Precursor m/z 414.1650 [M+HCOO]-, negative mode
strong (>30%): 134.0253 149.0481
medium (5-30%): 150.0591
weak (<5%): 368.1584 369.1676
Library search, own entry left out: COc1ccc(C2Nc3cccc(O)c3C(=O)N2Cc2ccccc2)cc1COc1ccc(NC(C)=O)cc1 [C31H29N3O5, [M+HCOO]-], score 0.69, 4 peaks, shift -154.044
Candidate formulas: C15H23N5O6 (+5.3 ppm), C20H23N3O4 (-5.6 ppm), C18H28ClN3OS (+7.1 ppm), C16H21F6N3 (+7.7 ppm), C17H30ClF2NOS (-9.9 ppm); 65 CHNOPSFCl formulas within 10 ppm
Composition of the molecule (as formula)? C20H23N3O4
Identify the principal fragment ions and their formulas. 369.1676 C20H23N3O4-; 368.1584 C20H22N3O4-; 149.0481 C8H7NO2-; 134.0253 C7H4NO2-
Suggested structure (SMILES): n1(CC)c(=O)n(CC(O)COc2ccc(NC(C)=O)cc2)c2ccccc21
MS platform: Bruker timsTOF Pro 2
Which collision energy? 40 eV
CCS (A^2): 187.3
